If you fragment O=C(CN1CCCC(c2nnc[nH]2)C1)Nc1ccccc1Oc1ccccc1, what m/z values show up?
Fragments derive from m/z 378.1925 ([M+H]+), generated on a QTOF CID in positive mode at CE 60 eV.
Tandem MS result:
70.0653;3.0
78.0339;6.5
82.0401;2.1
82.0652;4.4
95.0605;8.6
96.0557;16.0
96.0809;12.1
107.0482;2.3
108.0558;2.2
120.0556;4.6
122.0715;100.0
136.0870;8.6
137.0830;6.3
165.1139;44.4
CCS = 195.3
